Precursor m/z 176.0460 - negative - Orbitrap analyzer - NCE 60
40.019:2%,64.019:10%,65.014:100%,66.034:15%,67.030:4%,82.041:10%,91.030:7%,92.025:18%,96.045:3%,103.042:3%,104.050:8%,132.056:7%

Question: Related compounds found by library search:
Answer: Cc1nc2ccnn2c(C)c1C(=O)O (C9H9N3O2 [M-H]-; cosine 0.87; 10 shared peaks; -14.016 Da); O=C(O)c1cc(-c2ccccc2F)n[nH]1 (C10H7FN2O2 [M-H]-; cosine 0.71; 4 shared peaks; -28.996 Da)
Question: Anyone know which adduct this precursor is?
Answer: [M-H]-
Question: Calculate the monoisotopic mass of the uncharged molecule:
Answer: 177.0538
Question: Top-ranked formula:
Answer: C8H7N3O2
Question: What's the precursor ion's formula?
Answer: C8H6N3O2-
Question: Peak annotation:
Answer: 132.056 C7H6N3-
Question: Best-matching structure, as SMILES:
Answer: Cc1c(C(=O)O)cnc2ccnn12
